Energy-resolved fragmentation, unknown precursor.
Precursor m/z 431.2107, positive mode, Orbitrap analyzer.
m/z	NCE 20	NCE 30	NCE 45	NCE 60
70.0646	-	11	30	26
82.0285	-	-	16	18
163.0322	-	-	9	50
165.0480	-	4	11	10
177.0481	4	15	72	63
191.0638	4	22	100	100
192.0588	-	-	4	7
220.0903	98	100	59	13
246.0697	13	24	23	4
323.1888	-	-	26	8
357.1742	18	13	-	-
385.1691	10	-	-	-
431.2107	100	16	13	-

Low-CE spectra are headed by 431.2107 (C22H31N4O3S+); high-CE spectra are headed by 191.0638 (C10H11N2S+).
{"adduct": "[M+H]+", "fragments": "385.1691 C20H25N4O2S+; 357.1742 C19H25N4OS+; 246.0697 C12H12N3OS+; 220.0903 C11H14N3S+; 191.0638 C10H11N2S+; 177.0481 C9H9N2S+; 165.0480 C8H9N2S+; 163.0322 C8H7N2S+", "formula": "C22H30N4O3S", "smiles": "CCOC(=O)C1CCC(CNC(=O)N2CCCn3nc(-c4cccs4)cc3C2)CC1"}
